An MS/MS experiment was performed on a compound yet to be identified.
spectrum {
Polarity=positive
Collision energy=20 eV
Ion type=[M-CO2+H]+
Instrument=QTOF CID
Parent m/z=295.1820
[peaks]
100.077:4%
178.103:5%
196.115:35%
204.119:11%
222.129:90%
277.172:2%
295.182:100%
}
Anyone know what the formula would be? C17H23FN2O4. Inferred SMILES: CC(C(=O)O)C(=O)NC(C)c1cc(F)ccc1N1CCC(O)CC1. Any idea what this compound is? 2-({1-[5-fluoro-2-(4-hydroxypiperidin-1-yl)phenyl]ethyl}carbamoyl)-2-methylacetic acid.
